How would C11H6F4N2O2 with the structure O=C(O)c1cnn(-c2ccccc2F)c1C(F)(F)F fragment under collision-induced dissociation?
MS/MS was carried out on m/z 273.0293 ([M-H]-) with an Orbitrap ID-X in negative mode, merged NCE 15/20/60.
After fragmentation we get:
75.0235/30 [C6H3-] 90.0345/22 92.9953/23 95.0298/61 [C6H4F-] 104.9953/345 110.0408/153 120.9903/43 141.0143/20 209.0330/24 [C10H4F3N2-] 229.0390/999 [C10H5F4N2-]
